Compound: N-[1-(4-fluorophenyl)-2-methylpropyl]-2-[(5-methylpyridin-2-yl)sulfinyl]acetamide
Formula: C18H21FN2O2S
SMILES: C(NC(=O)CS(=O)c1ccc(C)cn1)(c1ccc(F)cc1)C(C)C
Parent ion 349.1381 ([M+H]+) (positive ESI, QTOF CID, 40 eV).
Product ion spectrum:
strong (>30%): 109.0456 [C7H6F+] 126.0381
medium (5-30%): 92.0503 123.0615 138.0379 140.0175 151.0925 [C10H12F+] 232.0601
CCS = 185.6
